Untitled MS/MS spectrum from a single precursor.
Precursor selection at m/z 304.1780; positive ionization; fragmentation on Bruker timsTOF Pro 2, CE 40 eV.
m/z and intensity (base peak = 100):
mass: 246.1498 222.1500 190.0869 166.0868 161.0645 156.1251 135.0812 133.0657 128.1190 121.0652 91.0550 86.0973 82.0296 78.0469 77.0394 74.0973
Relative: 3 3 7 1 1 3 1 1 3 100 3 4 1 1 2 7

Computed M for [M+H]+: 304.1780 - 1.0073 = 303.1707
Q: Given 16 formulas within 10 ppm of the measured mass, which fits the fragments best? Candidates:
C12H22FN5O3 +0.2 ppm, 99%
C13H26N3O3P -1.5 ppm, 94%
C15H21N5O2 +4.0 ppm, 99%
C10H22ClN9 +6.8 ppm, 98%
C12H25N5O2S -7.2 ppm, 94%
Equal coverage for C15H21N5O2 and C12H22FN5O3 in the MS/MS; the formula we report is C15H21N5O2 (+4.0 ppm, RDBE 8).
Major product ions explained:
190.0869 C11H12NO2+, loss of C4H10N4
121.0652 C8H9O+, loss of C7H13N5O; methoxybenzyl
86.0973 C5H12N+, loss of C10H10N4O2
74.0973 C4H12N+, loss of C11H10N4O2
For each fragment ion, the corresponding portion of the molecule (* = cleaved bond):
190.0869 *CN(C*)C(=O)Cc1ccc(OC)cc1
121.0652 *Cc1ccc(OC)cc1
86.0973 *CN(*)CC(C)C
74.0973 *N(*)CC(C)C
Conclusion: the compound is COc1ccc(CC(=O)N(Cc2nnn[nH]2)CC(C)C)cc1, formula C15H21N5O2.
